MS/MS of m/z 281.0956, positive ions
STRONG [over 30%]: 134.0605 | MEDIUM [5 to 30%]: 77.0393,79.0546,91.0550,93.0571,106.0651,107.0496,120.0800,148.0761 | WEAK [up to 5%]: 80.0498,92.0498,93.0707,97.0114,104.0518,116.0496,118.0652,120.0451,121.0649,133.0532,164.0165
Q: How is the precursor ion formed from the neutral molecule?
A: [M+H]+
Q: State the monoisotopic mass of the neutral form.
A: 280.0882
Q: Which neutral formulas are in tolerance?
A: C13H16N2O3S (+0.6 ppm), C11H18F2N2S2 (+1.3 ppm), C8H11F3N6O2 (-4.4 ppm), C11H15F3N2OS (+9.3 ppm); 35 CHNOPSFCl formulas within 10 ppm
Q: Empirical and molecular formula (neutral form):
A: C13H16N2O3S
Q: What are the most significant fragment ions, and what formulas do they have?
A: 148.0761 C9H10NO+; 134.0605 C8H8NO+; 77.0393 C6H5+
Q: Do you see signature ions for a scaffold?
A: 77.0393 = phenyl
Q: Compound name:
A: 4-[(7-methyl-3,4-dihydro-2H-1,4-benzoxazin-4-yl)sulfonyl]butanenitrile
Q: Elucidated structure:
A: c1c(C)ccc2c1OCCN2S(=O)(=O)CCCC#N
Q: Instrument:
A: Bruker timsTOF Pro 2
Q: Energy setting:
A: 60 eV
Q: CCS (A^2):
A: 158.6
